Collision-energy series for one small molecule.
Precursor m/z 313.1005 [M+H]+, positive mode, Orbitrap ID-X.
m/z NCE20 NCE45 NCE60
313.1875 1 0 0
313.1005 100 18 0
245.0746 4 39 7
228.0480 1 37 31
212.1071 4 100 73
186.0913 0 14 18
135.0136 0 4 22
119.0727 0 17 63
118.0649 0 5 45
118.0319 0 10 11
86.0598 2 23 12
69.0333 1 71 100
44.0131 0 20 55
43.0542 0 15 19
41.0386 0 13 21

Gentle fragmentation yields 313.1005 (C17H17N2O2S+) as the main ion, while stronger fragmentation makes 69.0333 (C4H5O+) the main ion.
{"fragments": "245.0746 C13H13N2OS+; 228.0480 C13H10NOS+; 212.1071 C14H14NO+; 186.0913 C12H12NO+; 135.0136 C7H5NS+; 119.0727 C8H9N+; 118.0649 C8H8N+; 86.0598 C4H8NO+", "formula": "C17H16N2O2S", "smiles": "CC1CC(=O)NC(=S)N1c1ccc(Oc2ccccc2)cc1", "name": "6-methyl-1-(4-phenoxyphenyl)-2-thioxotetrahydro-4(1H)-pyrimidinone"}
